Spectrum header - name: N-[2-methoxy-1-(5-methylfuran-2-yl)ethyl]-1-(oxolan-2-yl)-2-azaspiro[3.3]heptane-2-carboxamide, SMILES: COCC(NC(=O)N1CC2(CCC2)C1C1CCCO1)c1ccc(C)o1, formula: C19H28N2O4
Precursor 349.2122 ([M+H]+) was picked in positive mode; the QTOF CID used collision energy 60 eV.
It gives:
67.055 10
71.050 14
77.039 62
79.055 100
80.050 7
81.034 6
81.071 90
91.055 27
93.071 10
94.065 10
95.050 21
95.086 10
96.057 8
97.065 29
105.070 20
108.082 7
109.065 78
111.081 15
122.097 18
139.076 7
CCS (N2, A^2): 182.6
